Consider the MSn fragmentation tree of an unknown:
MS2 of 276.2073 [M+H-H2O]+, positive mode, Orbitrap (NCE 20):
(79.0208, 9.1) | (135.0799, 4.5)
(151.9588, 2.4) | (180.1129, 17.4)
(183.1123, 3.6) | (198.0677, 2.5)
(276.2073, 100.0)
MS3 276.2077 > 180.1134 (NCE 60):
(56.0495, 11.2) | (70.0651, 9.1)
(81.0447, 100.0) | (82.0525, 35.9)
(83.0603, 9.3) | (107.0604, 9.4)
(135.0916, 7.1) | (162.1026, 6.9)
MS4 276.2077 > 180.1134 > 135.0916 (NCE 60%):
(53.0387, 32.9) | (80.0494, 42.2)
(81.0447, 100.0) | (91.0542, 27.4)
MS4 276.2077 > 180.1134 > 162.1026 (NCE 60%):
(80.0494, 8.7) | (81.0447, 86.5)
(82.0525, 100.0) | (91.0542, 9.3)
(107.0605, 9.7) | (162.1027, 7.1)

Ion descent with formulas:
C16H26N3O+ -(C7H12)-> C9H14N3O+ -(CH3NO)-> C8H11N2+
C16H26N3O+ -(C7H12)-> C9H14N3O+ -(H2O)-> C9H12N3+
Q: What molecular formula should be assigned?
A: C16H27N3O2
Q: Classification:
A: Carboxylic acids and derivatives / Amino acids, peptides, and analogues
Q: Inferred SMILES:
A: C1(n2cnc(CC(CCCN)C(=O)O)c2)CCC(C)CC1
